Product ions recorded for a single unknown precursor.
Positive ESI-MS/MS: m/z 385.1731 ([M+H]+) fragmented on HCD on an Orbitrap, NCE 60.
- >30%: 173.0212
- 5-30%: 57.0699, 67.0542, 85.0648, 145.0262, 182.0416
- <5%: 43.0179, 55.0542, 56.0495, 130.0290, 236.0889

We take [M+H]+, so the intact neutral weighs 385.1731 - 1.0073 = 384.1658 Da.
Accurate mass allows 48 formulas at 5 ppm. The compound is C19H23F3N2O3 (-0.7 ppm, 8 rings plus double bonds).
Diagnostic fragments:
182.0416 C9H6F2NO+, loss of C10H18FNO2
173.0212 C8H4F3O+, loss of C11H20N2O2
145.0262 C7H4F3+, loss of C12H20N2O3
85.0648 C5H9O+, loss of C14H15F3N2O2
67.0542 C5H7+, loss of C14H17F3N2O3
57.0699 C4H9+, loss of C15H15F3N2O3; butyl cation
43.0179 C2H3O+, loss of C17H21F3N2O2
Cleavage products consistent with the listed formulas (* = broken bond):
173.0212 *C(=O)c1ccccc1C(F)(F)F
145.0262 *c1ccccc1C(F)(F)F
85.0648 *C1CCOCC1
In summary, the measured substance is O=C(NC1CCN(C(=O)c2ccccc2C(F)(F)F)CC1)C1CCOCC1, of composition C19H23F3N2O3.
